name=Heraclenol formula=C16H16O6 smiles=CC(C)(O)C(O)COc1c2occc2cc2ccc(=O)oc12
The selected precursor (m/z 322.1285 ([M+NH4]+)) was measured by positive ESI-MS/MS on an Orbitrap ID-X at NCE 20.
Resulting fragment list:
203.034 100 C11H7O4+
269.081 67 C16H13O4+
287.092 53 C16H15O5+
85.065 11 C5H9O+
241.086 11 C15H13O3+
201.019 4 C11H5O4+
67.054 3 C5H7+
227.070 3 C14H11O3+
